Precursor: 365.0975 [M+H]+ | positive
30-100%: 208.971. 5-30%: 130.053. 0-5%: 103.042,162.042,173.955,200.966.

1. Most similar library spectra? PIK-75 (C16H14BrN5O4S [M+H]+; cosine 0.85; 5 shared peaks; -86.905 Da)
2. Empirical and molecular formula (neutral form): C16H21BrN4O
3. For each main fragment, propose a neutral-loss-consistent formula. 208.971 C8H6BrN2+; 130.053 C8H6N2+
4. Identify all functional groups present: amide, secondary amine, pyridine, piperidine, imidazole, aryl bromide
5. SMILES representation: CC(=O)N1CCCC(CNCc2cnc3ccc(Br)cn23)C1
6. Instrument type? Orbitrap ID-X
7. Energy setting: NCE 60
